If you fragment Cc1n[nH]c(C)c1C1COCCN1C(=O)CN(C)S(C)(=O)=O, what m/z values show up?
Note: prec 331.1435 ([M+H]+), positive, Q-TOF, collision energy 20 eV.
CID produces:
235.075 (100); 193.065 (53); 122.027 (36); 331.144 (33); 97.076 (16); 139.087 (6); 192.033 (5); 113.071 (5); 157.098 (3); 164.038 (2); 86.061 (2)
